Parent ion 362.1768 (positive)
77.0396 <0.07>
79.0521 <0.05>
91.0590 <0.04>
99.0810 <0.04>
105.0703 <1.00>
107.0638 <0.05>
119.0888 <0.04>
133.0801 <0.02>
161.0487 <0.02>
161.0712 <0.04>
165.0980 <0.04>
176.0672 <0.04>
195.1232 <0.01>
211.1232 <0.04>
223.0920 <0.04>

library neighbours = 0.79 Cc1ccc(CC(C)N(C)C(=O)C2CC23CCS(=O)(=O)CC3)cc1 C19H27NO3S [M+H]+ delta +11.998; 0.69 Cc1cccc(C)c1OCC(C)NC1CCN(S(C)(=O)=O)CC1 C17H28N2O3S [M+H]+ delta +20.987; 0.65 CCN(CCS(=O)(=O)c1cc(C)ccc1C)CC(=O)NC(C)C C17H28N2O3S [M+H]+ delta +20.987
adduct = [M+Na]+
candidate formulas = C11H29N7OS2 (+0.2 ppm), C18H29NO3S (+2.3 ppm), C10H25N7O6 (+2.8 ppm); 27 CHNOPSFCl formulas within 10 ppm
formula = C18H29NO3S
precursor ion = C18H29NNaO3S+
diagnostic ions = 77.0396 = phenyl
groups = sulfonamide; benzene ring
smiles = Cc1ccccc1C(CC(C)C)NS(=O)(=O)CC1CCOCC1
instrument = Bruker timsTOF Pro 2
collision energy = 40 eV
ccs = 189.0
